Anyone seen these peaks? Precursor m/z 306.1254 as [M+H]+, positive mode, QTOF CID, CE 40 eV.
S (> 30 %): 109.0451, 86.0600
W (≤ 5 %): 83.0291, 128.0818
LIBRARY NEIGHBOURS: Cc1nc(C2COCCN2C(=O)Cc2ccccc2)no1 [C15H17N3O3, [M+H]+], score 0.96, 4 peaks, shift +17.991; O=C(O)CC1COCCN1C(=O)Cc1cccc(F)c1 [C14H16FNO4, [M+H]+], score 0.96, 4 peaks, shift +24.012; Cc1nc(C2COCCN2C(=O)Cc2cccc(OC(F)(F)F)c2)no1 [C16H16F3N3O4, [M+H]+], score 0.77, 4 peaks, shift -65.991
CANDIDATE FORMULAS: C17H20ClNO2 (-0.4 ppm), C10H19F4N3OS (-1.2 ppm), C9H22Cl2FN5O (-1.4 ppm), C15H16FN3O3 (+1.8 ppm); 41 CHNOPSFCl formulas within 10 ppm
FORMULA: C15H16FN3O3
FRAGMENTS: 109.0451 C7H6F+; 86.0600 C4H8NO+
DIAGNOSTIC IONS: 109.0451 = fluorobenzyl
SMILES: Cc1nc(C2COCCN2C(=O)Cc2ccccc2F)no1
